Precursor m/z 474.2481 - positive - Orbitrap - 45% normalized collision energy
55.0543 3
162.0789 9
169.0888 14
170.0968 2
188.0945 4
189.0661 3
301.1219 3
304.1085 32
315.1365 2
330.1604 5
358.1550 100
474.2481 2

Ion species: [M+H]+. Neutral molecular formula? C27H31N5O3. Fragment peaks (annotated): 358.1550 C22H20N3O2+; 330.1604 C21H20N3O+; 304.1085 C18H14N3O2+; 169.0888 C12H11N+; 162.0789 C9H10N2O+. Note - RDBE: 15. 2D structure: COc1cc(C(=O)N2CCC(O)C(N)C2)cc2nc(-c3cc4ccccc4n3CC3CC3)n(C)c12.
